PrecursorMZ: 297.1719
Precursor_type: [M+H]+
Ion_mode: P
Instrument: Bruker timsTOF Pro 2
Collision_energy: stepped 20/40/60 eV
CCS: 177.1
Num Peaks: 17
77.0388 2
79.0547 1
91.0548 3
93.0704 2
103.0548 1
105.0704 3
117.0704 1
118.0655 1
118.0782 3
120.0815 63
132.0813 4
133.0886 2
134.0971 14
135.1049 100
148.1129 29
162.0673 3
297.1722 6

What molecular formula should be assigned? C17H20N4O. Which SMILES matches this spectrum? Cc1ccc(C)c(N(C)Cc2cc(-c3cnn(C)c3)no2)c1.
